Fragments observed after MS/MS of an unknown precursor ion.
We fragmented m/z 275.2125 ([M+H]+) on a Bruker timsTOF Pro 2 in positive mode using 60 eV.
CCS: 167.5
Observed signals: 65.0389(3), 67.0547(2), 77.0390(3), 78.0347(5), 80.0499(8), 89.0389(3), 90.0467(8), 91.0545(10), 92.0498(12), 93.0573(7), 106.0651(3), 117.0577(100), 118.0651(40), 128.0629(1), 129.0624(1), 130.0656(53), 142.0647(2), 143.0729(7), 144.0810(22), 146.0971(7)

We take [M+H]+, so the intact neutral weighs 275.2125 - 1.0073 = 274.2052 Da.
Within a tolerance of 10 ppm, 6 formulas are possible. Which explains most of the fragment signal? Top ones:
C14H27FN2O2 -1.6 ppm, 3%
C17H26N2O +2.6 ppm, 99%
C15H31O2P -3.4 ppm, 1%
C10H23FN8 +8.2 ppm, 46%
Most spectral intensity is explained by C17H26N2O; it sits at +2.6 ppm with RDBE 6.
Here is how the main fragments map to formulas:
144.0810 C10H10N+, loss of C7H17NO
130.0656 C9H8N+, loss of C8H19NO
118.0651 C8H8N+, loss of C9H19NO
117.0577 C8H7N+, loss of C9H20NO
92.0498 C6H6N+, loss of C11H21NO
91.0545 C7H7+, loss of C10H20N2O
90.0467 C7H6+, loss of C10H21N2O
Assign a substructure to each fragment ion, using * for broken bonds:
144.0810 *C(c1ccccn1)C1CCC1
92.0498 *C(*)c1ccccn1
Our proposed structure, CC1CCCC1(O)CNC(c1ccccn1)C1CCC1, matches the formula C17H26N2O.
